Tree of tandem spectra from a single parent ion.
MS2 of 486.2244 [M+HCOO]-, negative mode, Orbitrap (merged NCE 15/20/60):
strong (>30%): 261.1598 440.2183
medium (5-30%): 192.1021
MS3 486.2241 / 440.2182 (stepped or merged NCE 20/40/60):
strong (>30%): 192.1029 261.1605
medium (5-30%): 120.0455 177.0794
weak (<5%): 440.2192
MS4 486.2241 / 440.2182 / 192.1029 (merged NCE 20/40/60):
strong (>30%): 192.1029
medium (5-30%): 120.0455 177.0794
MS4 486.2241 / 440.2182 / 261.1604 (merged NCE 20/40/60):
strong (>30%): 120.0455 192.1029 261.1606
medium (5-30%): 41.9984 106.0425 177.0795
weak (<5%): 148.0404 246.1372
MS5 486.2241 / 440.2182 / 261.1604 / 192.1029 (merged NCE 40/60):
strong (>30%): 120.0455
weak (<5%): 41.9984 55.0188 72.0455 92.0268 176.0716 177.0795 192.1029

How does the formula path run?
C25H32N3O7-, minus CH2O2 gives C24H30N3O5-, minus C13H16N2O3 gives C11H14NO2-
C25H32N3O7-, minus CH2O2 gives C24H30N3O5-, minus C9H9NO3 gives C15H21N2O2-, minus C4H7N gives C11H14NO2-
formula: C24H31N3O5
name: N1-(3,5-DIMETHOXYPHENYL)-N3-[(3-METHOXYPHENYL)METHYL]-3-METHYLPIPERIDINE-1,3-DICARBOXAMIDE
smiles: COc1cccc(CNC(=O)C2(C)CCCN(C(=O)Nc3cc(OC)cc(OC)c3)C2)c1
